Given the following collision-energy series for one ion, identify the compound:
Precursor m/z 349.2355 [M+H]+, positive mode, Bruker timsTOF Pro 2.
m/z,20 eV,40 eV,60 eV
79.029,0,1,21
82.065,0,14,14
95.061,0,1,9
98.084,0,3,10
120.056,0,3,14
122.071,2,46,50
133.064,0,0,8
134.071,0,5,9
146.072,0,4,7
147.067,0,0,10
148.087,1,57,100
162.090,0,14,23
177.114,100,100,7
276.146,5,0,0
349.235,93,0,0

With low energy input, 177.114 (C9H13N4+) is the prominent product ion; with high energy input, 148.087 (C8H10N3+) is.
Q: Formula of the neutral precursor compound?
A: C17H28N6O2
Q: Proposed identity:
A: N-tert-butyl-2-{N-methyl-2-[4-(pyrazin-2-yl)piperazin-1-yl]acetamido}acetamide
Q: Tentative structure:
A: CN(CC(=O)NC(C)(C)C)C(=O)CN1CCN(c2cnccn2)CC1
